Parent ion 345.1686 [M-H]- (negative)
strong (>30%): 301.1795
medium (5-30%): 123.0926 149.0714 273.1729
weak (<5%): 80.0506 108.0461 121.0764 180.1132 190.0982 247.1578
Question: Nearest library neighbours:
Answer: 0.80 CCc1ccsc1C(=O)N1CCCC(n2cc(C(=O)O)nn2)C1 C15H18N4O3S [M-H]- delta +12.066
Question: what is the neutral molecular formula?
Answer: C16H22N6O3
Question: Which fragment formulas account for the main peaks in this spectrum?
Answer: 301.1795 C15H21N6O-, 180.1132 C9H14N3O-, 149.0714 C8H9N2O-, 123.0926 C7H11N2-, 121.0764 C7H9N2-
Question: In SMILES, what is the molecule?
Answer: Cn1cc(CCC(=O)N2CCCC(n3cc(C(=O)O)nn3)C2)c(C)n1
Question: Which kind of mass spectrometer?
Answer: Bruker timsTOF Pro 2
Question: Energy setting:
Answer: stepped 20/40/60 eV
Question: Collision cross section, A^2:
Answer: 186.8
